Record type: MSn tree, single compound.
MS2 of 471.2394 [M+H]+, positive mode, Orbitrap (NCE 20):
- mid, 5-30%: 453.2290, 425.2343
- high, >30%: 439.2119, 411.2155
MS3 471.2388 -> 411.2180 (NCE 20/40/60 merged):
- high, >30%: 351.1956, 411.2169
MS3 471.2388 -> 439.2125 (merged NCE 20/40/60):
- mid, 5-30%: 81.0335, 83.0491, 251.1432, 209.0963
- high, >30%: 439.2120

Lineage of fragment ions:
C27H35O7+ -(C2H4O2)-> C25H31O5+
C27H35O7+ -(CH4O)-> C26H31O6+
Give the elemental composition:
C27H34O7
Which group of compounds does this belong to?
Prenol lipids / Triterpenoids
Classify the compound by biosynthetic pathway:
Terpenoids; Triterpenoids
SMILES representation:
C=C1C2CCC3(C)C(c4ccoc4)OC(=O)CC13OC1CC(=O)C(C)(C)C(CC(=O)OC)C12C
So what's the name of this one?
Methyl angolensate
